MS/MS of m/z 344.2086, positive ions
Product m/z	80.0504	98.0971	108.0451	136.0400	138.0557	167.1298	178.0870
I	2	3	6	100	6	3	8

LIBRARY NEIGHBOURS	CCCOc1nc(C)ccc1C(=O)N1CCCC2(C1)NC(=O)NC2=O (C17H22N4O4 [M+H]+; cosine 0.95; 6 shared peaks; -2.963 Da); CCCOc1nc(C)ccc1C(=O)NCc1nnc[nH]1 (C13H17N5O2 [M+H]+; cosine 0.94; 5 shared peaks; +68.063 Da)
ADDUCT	[M+H]+
NEUTRAL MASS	343.2008
FORMULA	C18H25N5O2
FRAGMENTS	178.0870 C10H12NO2+, 167.1298 C8H15N4+, 138.0557 C7H8NO2+, 136.0400 C7H6NO2+, 108.0451 C6H6NO+
SMILES	CCCOc1nc(C)ccc1C(=O)N1CCCC(Cn2ccnn2)C1
INSTRUMENT	Bruker timsTOF Pro 2
COLLISION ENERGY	40 eV
CCS	175.6
